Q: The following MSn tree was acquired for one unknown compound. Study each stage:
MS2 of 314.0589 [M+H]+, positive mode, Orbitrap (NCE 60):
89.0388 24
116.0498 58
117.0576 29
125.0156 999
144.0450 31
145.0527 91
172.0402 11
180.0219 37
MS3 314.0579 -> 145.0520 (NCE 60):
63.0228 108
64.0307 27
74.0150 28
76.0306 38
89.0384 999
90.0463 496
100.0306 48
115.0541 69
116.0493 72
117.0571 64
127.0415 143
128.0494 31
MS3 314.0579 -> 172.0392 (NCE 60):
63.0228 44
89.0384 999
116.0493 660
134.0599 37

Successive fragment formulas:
C17H13ClNO3+ -(C8H6ClO2)-> C9H7NO+
C17H13ClNO3+ -(C7H7ClO)-> C10H6NO2+
Question: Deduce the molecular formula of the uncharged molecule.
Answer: C17H12ClNO3
Question: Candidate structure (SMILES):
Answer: O=C(OCc1ccc(Cl)cc1)c1cc(=O)[nH]c2ccccc12
Question: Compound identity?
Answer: 4-chlorobenzyl 2-hydroxy-4-quinolinecarboxylate
